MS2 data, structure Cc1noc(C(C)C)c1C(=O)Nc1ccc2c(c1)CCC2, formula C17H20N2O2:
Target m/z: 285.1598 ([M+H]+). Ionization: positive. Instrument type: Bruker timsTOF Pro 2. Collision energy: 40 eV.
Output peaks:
| n | M/Z | abundance |
| ----- | ----- | ----- |
| 1 | 82.0291 | 30 |
| 2 | 105.0703 | 4 |
| 3 | 115.0550 | 3 |
| 4 | 117.0713 | 4 |
| 5 | 126.0919 | 22 |
| 6 | 132.0815 | 18 |
| 7 | 134.0967 | 4 |
| 8 | 152.0713 | 100 |
| 9 | 197.1076 | 3 |
CCS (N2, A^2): 174.0
